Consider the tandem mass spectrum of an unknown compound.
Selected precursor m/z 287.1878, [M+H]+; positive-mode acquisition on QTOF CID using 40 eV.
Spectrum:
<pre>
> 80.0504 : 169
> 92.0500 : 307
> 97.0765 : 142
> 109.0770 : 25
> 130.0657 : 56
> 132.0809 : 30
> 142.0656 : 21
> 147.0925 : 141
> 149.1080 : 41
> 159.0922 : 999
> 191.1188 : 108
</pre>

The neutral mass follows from [M+H]+ as 287.1878 - 1.0073 = 286.1805 Da.
We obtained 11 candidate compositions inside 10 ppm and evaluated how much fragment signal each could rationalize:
C14H27N2O2P -1.7 ppm, 34%
C16H22N4O +4.1 ppm, 92%
C9H19FN10 +9.5 ppm, 84%
C16H22N4O accounts for the largest share of fragment intensity and is selected (+4.1 ppm, RDBE 8).
Which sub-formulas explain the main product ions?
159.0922 C10H11N2+, loss of C6H12N2O
147.0925 C9H11N2+, loss of C7H12N2O
97.0765 C5H9N2+, loss of C11H14N2O
92.0500 C6H6N+, loss of C10H17N3O
80.0504 C5H6N+, loss of C11H17N3O
Which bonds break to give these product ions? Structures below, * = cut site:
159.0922 *C1CC(*)N(Cc2ccccn2)C1
97.0765 *c1nc(C)c(C)[nH]1
92.0500 *Cc1ccccn1
80.0504 *c1ccccn1
What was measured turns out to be COC1CC(c2nc(C)c(C)[nH]2)N(Cc2ccccn2)C1, i.e. C16H22N4O.
